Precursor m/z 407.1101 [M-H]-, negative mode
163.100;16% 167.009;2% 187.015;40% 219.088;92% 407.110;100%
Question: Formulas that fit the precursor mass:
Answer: C16H28ClF3O2S2 (+0.6 ppm), C14H31Cl2N2O3PS (+0.9 ppm), C17H18F2N6O2S (-1.5 ppm), C13H26F2N2O6S2 (-6.5 ppm), C10H18F5N8O2P (-9.0 ppm); 204 CHNOPSFCl formulas within 10 ppm
Question: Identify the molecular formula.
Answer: C17H18F2N6O2S
Question: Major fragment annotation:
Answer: 219.088 C10H11N4O2-; 187.015 C7H5F2N2S-
Question: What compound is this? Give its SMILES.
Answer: Cc1cc(N2CCC(NC(=O)c3cc4c(C(F)F)nn(C)c4s3)C2=O)n(C)n1
Question: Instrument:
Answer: Bruker timsTOF Pro 2
Question: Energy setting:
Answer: 20 eV
Question: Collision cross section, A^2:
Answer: 210.3
